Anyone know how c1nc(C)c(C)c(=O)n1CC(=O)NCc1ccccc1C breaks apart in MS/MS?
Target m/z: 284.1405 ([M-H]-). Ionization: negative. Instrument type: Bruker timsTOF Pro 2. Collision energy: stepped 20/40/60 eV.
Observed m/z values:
HIGH, over 30%: m/z 82.0178 123.0569 [C6H7N2O-] 137.0719 [C7H9N2O-] 284.1412 [C16H18N3O2-]
Collision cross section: 173.9
